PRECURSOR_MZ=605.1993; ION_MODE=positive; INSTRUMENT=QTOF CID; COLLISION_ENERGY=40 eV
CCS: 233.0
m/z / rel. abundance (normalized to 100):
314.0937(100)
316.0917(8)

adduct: [2M+Na]+
formula: C14H17N3O2S
